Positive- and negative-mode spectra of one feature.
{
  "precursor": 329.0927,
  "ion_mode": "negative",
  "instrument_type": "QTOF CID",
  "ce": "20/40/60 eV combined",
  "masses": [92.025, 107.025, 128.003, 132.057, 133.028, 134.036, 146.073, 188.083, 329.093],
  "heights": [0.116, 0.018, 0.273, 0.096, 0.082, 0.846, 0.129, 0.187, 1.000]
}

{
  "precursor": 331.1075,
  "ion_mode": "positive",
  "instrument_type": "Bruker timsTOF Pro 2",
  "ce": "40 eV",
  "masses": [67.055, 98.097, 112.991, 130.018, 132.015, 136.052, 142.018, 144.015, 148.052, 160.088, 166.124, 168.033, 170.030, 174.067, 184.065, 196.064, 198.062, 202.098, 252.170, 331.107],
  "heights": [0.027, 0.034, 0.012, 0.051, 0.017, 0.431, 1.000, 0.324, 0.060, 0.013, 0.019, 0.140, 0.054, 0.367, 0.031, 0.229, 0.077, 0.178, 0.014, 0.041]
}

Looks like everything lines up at 330.1000 from 329.0927 as [M-H]-, 330.1002 from 331.1075 as [M+H]+ neutral.
formula	C15H15ClN6O
fragments	from the [M+H]+ precursor, 202.098 C11H12N3O+, 196.064 C9H11ClN3+, 168.033 C7H7ClN3+, 142.018 C5H5ClN3+, 130.018 C4H5ClN3+
smiles	O=c1[nH]c2cccnc2n1C1CCN(c2ncncc2Cl)CC1
